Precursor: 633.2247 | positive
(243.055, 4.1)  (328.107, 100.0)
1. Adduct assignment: [2M+Na]+
2. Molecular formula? C15H16FN3O3
3. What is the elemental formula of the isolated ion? C30H32F2N6NaO6+
4. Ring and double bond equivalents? 9
5. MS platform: Bruker timsTOF Pro 2
6. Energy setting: 20 eV
7. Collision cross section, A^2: 236.2
